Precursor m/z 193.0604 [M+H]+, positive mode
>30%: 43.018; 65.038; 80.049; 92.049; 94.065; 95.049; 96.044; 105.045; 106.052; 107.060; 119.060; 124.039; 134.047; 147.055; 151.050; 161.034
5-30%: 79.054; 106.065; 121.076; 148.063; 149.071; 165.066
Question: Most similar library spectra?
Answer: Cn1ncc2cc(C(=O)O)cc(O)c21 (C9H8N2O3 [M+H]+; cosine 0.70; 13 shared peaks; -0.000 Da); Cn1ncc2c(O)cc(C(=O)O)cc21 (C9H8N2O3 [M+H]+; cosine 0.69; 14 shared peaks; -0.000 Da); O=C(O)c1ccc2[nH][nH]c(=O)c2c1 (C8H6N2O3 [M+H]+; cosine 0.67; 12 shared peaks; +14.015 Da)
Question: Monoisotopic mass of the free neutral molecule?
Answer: 192.0535
Question: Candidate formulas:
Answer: C7H10F2N2S (-0.8 ppm), C9H8N2O3 (-1.9 ppm)
Question: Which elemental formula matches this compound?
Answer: C9H8N2O3
Question: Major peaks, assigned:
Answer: 161.034 C8H5N2O2+; 134.047 C7H6N2O+; 106.052 C6H6N2+
Question: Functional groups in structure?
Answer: carboxylic acid; benzene ring; imidazole
Question: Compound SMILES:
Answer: O=C(O)c1ccc2[nH]c(=O)n(C)c2c1
Question: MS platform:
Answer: Orbitrap ID-X
Question: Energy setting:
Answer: NCE 60
